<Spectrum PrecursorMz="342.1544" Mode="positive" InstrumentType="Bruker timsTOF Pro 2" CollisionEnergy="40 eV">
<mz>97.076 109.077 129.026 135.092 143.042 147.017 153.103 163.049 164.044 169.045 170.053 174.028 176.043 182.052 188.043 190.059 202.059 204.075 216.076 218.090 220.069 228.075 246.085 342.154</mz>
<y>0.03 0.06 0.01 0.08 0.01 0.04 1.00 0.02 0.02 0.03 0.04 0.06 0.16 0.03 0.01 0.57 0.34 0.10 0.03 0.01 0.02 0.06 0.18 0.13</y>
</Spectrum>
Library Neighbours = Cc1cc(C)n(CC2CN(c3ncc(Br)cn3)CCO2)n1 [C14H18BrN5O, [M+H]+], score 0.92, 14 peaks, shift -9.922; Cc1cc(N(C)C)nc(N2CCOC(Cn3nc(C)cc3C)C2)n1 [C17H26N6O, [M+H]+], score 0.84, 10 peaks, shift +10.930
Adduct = [M+H]+
Formula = C15H18F3N5O
Name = 2-[(3,5-dimethyl-1H-pyrazol-1-yl)methyl]-4-[4-(trifluoromethyl)pyrimidin-2-yl]morpholine
Smiles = Cc1cc(C)n(CC2CN(c3nccc(C(F)(F)F)n3)CCO2)n1
